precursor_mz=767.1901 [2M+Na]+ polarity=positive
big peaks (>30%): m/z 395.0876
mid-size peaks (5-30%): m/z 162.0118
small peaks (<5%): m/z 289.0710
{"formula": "C18H17ClN4O3", "instrument": "Bruker timsTOF Pro 2", "collision_energy": "60 eV", "ccs": "263.1"}
